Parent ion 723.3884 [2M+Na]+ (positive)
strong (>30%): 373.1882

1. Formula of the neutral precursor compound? C22H26N2O2
2. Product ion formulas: 373.1882 C22H26N2NaO2+
3. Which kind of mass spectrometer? Bruker timsTOF Pro 2
4. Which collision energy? 60 eV
5. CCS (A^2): 252.1
